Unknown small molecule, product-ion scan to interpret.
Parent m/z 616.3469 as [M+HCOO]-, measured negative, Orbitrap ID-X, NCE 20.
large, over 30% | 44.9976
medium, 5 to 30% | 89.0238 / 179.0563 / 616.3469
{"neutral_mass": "571.3509", "precursor_ion": "C34H50NO9-", "formula": "C33H49NO7", "groups": "alcohol; secondary amine; glycoside; benzene ring; piperidine", "smiles": "Cc1c(C(C)C2NCC(C)CC2O)ccc2c1CC1C2CC=C2CC(OC3OC(CO)C(O)C(O)C3O)CCC21C", "name": "Veratrosine"}
